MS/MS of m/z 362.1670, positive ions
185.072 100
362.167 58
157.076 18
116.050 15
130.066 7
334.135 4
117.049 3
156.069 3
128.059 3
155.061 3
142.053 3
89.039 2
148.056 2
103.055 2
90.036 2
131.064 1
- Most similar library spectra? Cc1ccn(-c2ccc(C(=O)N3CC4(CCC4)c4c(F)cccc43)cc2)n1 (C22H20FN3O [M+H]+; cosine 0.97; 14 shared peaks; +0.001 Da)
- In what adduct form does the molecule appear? [M+H]+
- Anyone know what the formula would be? C22H20FN3O
- Peak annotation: 334.135 C20H17FN3O+; 185.072 C11H9N2O+; 157.076 C10H9N2+; 156.069 C10H8N2+; 116.050 C8H6N+
- Structure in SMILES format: Cc1ccnn1-c1ccc(C(=O)N2CC3(CCC3)c3c(F)cccc32)cc1
- Instrument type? Bruker timsTOF Pro 2
- Energy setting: 20/40/60 eV combined
- Collision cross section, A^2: 191.0
